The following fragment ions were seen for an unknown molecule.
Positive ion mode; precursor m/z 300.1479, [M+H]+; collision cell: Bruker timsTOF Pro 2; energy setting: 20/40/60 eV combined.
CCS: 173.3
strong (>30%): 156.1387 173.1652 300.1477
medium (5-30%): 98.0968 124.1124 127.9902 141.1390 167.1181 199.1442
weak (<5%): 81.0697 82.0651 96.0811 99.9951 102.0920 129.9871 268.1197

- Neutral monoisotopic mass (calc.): 299.1401
- Annotated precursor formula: C14H23ClN3O2+
- MS2 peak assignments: 173.1652 C9H21N2O+; 156.1387 C9H18NO+; 98.0968 C6H12N+
- Determine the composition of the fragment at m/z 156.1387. C9H18NO+
- What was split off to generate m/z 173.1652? C5H2ClNO
- What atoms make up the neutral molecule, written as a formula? C14H22ClN3O2
- IHD? 5
- Substructures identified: amide, methoxy, tertiary amine, piperidine, aryl chloride
- What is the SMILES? O=C(NCC1CCN(CCOC)CC1)c1cc(Cl)c[nH]1
